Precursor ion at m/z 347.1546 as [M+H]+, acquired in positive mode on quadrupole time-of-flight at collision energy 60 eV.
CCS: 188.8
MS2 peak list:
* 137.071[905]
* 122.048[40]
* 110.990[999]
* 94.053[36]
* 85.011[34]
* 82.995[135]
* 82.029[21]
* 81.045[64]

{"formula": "C17H22N4O2S", "fragments": "137.071 C7H9N2O+, 110.990 C5H3OS+, 82.995 C4H3S+", "smiles": "C1(NC(=O)c2ccsc2)CCN(C(=O)c2cc(CC)nn2C)CC1"}
